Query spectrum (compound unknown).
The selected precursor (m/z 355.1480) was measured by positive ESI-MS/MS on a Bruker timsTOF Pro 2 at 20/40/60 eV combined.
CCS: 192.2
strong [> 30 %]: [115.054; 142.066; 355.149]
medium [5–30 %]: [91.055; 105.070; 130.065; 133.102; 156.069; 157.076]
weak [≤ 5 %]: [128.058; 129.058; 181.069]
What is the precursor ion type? [M+H]+
Any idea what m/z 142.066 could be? C10H8N+
Candidate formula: C20H22N2O2S
Inferred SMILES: CC(C)(C)c1ccc(S(=O)(=O)NCc2nccc3ccccc23)cc1
